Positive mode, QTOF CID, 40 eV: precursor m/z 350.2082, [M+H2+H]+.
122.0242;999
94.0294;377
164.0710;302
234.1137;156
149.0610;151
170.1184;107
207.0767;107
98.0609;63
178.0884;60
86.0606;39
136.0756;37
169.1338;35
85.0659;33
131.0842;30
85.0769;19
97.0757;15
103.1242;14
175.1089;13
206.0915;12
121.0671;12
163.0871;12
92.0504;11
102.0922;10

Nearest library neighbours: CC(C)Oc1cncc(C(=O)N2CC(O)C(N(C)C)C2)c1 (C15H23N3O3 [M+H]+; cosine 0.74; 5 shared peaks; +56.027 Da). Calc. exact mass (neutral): 347.1845. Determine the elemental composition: C18H25N3O4. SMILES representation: CC(C)Oc1cncc(C(=O)NC2CCN(C3CCOCC3)C2=O)c1.
